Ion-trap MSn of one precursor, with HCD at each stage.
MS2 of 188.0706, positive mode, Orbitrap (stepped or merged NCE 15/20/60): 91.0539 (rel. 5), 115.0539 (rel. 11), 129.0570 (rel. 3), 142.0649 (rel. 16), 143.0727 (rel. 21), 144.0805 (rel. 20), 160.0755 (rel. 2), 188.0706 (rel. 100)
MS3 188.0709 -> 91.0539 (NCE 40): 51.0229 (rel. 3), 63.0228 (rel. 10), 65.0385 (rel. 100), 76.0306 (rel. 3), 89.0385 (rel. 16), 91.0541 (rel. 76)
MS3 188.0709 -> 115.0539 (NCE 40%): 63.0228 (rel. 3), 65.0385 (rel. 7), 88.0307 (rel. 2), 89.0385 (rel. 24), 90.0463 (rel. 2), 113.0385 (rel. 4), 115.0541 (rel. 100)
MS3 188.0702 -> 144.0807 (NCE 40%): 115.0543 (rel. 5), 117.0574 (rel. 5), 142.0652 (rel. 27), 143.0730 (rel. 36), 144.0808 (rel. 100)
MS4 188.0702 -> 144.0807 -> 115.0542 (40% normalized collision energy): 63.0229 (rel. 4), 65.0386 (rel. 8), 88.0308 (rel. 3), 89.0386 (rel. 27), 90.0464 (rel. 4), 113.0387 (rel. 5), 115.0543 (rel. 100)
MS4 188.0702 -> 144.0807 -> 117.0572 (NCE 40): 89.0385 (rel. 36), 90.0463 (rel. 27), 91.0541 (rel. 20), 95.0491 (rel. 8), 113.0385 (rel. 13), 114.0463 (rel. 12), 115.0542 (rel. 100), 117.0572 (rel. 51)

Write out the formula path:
C11H10NO2+ -(CO2)-> C10H10N+ -(CH3N)-> C9H7+
C11H10NO2+ -(CO2)-> C10H10N+ -(C2H3)-> C8H7N+
By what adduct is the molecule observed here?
[M+H]+
State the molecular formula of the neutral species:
C11H9NO2
Which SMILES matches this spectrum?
Cc1ccc(C(=O)O)c2cccnc12
What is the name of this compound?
8-methylquinoline-5-carboxylic acid
